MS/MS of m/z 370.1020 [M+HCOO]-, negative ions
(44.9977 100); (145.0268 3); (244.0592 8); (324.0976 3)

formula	C15H14F3N3O2
fragments	244.0592 C11H9F3NO2-
groups	amide, alcohol, benzene ring, imidazole, trifluoromethyl
smiles	O=C(C(O)c1cccc(C(F)(F)F)c1)N1CCn2ccnc2C1
instrument	Orbitrap ID-X
collision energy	20% (normalized)
